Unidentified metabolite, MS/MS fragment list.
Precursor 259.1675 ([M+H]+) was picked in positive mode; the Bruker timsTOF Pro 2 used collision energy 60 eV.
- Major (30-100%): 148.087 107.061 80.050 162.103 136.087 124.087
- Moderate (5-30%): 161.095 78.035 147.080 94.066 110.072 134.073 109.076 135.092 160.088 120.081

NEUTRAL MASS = 258.1593
PRECURSOR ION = C13H19N6+
FRAGMENTS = 162.103 C9H12N3+, 161.095 C9H11N3+, 148.087 C8H10N3+, 147.080 C8H9N3+, 136.087 C7H10N3+, 124.087 C6H10N3+, 107.061 C6H7N2+, 78.035 C5H4N+
FORMULA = C13H18N6
RDBE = 8
GROUPS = aniline nitrogen, pyrimidine
SMILES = n1nc(C)n2c1CCC(Nc1ncc(C)c(C)n1)C2
